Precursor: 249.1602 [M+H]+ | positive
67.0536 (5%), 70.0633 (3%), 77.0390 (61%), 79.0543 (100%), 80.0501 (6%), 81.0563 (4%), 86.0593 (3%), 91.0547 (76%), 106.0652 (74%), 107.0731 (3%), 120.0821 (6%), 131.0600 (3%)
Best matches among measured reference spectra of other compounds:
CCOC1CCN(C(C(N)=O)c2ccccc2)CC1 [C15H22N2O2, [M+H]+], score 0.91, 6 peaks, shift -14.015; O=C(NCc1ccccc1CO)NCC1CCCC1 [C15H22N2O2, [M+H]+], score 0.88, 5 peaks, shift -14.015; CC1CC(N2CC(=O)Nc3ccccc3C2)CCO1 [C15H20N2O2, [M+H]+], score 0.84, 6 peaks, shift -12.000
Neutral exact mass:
248.1525
Candidate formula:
C14H20N2O2
Best-matching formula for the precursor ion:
C14H21N2O2+
Any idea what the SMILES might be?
CN(C(=O)C(N)c1ccccc1)C1CCOCC1
MS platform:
Bruker timsTOF Pro 2
Which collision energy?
60 eV
Collision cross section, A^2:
157.5
